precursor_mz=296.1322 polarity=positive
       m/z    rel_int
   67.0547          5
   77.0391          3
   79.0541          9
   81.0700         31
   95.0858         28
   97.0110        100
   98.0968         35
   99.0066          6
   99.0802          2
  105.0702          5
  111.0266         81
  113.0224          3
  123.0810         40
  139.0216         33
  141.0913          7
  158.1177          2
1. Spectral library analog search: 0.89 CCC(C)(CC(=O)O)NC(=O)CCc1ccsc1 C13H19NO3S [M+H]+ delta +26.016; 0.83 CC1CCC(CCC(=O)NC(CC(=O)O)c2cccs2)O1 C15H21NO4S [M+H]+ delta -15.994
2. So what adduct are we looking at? [M+H]+
3. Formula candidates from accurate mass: C8H21N7OS2 (+0.1 ppm), C13H15F2N5O (+1.5 ppm), C15H21NO3S (+2.4 ppm), C10H22ClN5OS (+5.3 ppm), C12H25NO3S2 (-9.0 ppm); 21 CHNOPSFCl formulas within 10 ppm
4. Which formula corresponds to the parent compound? C15H21NO3S
5. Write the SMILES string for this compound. O=C(O)CC1(NC(=O)CCc2ccsc2)CCCCC1
6. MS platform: Bruker timsTOF Pro 2
7. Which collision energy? 40 eV
8. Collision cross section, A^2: 162.6
